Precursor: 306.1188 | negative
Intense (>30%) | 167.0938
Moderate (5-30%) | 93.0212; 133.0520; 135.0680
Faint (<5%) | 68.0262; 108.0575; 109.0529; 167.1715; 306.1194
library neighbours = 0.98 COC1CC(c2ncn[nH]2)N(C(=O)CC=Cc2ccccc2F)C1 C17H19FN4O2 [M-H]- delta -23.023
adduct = [M-H]-
candidate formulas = C12H20F2N3O2P (-0.1 ppm), C11H16F3N5O2 (+1.5 ppm), C6H17ClF3N9 (+4.3 ppm), C13H19F2NO5 (+9.6 ppm); 28 CHNOPSFCl formulas within 10 ppm
formula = C11H16F3N5O2
smiles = COC1CC(c2ncn[nH]2)N(C(=O)NC(C)C(F)(F)F)C1
name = (2S,4R)-4-methoxy-2-(1H-1,2,4-triazol-5-yl)-N-[(2R)-1,1,1-trifluoropropan-2-yl]pyrrolidine-1-carboxamide
instrument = Bruker timsTOF Pro 2
collision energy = stepped 20/40/60 eV
ccs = 163.8
